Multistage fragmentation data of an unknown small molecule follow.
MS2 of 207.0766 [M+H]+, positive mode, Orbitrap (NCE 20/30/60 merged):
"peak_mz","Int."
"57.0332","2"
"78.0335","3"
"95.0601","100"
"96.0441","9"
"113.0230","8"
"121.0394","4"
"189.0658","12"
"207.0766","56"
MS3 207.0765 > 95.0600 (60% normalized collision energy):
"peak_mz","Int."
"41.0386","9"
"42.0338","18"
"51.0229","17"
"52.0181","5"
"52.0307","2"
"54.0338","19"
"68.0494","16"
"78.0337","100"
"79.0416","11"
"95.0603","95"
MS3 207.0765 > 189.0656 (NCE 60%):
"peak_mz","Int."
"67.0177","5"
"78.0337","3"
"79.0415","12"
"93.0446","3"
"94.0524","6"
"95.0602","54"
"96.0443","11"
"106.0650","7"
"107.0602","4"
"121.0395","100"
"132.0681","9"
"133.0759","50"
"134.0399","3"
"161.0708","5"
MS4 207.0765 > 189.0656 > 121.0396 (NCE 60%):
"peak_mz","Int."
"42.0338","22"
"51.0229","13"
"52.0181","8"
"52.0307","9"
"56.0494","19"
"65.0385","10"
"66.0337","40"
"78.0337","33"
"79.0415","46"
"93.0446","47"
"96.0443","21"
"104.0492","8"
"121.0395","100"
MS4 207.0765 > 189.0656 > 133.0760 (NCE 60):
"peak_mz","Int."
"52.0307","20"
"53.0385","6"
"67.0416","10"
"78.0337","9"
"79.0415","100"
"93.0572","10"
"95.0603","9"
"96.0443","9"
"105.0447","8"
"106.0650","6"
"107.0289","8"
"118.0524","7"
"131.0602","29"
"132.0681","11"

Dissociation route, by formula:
C10H11N2O3+ -(C5H4O3)-> C5H7N2+
C10H11N2O3+ -(H2O)-> C10H9N2O2+ -(C4H4O)-> C6H5N2O+
C10H11N2O3+ -(H2O)-> C10H9N2O2+ -(C2O2)-> C8H9N2+
1. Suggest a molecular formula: C10H10N2O3
2. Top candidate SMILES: O=C(O)C1CC1C(=O)Nc1ccncc1
